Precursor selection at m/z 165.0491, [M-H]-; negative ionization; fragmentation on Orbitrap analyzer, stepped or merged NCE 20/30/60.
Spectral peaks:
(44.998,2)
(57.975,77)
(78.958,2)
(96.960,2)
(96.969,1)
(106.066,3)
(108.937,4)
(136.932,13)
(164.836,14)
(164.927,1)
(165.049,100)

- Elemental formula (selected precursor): C8H9N2S-
- Top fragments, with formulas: 57.975 CNS-
- Which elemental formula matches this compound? C8H10N2S
- Chemotaxonomic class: Organoheterocyclic compounds / Pyridines and derivatives
- Identify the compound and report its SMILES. CCc1cc(C(=N)S)ccn1
- Name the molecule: ethionamide
